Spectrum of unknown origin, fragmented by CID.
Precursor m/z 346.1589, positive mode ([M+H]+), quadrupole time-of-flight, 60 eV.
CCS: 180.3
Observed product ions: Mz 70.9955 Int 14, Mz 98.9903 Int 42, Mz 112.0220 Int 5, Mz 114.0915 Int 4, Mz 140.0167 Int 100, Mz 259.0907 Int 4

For [M+H]+ the neutral molecule weighs 346.1589 - 1.0073 = 345.1516.
Mass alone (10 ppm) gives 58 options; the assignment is C18H23N3O2S, error +1.5 ppm, RDBE 9.
Major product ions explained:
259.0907 C14H15N2OS+, loss of morpholine (C4H9NO)
140.0167 C6H6NOS+, loss of C12H18N2O
114.0915 C6H12NO+, loss of C12H12N2OS
112.0220 C5H6NS+, loss of C13H18N2O2
Parts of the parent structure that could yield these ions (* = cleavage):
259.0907 *CCN(C(=O)c1nc(C)sc1C)c1ccccc1
140.0167 *C(=O)c1nc(C)sc1C
114.0915 *CCN1CCOCC1
112.0220 *c1nc(C)sc1C
We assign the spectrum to 2,5-dimethyl-N-[2-(morpholin-4-yl)ethyl]-N-phenyl-1,3-thiazole-4-carboxamide, formula C18H23N3O2S, SMILES c1ccccc1N(CCN1CCOCC1)C(=O)c1nc(C)sc1C.
